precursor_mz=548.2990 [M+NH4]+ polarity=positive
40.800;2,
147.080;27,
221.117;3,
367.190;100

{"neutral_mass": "530.2668", "candidate_formulas": "C20H40ClF5N4O4 (-1.2 ppm), C33H38O6 (-3.1 ppm), C19H40FN6O8P (+4.2 ppm), C23H42Cl2F6N2 (+4.2 ppm); 140 CHNOPSFCl formulas within 5 ppm", "formula": "C33H38O6", "smiles": "O=C(CCCc1ccccc1)OCC(COC(=O)CCCc1ccccc1)OC(=O)CCCc1ccccc1", "name": "Glycerol phenylbutyrate", "instrument": "Orbitrap ID-X", "collision_energy": "15% (normalized)"}
